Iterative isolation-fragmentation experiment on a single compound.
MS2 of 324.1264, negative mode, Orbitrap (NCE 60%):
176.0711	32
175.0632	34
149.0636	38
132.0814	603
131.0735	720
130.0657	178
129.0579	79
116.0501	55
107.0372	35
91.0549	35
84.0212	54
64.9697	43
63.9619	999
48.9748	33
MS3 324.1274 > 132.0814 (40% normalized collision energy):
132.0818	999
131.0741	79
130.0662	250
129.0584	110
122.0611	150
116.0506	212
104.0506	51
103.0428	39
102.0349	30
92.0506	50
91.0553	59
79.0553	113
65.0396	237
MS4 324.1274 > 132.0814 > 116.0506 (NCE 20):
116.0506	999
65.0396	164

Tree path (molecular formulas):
C16H22NO4S- -(C7H12O4S)-> C9H10N- -(CH4)-> C8H6N-
{"adduct": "[M-H]-", "formula": "C16H23NO4S", "smiles": "CC(C)(C)CCS(=O)(=O)Nc1ccc(C2CC2C(=O)O)cc1"}
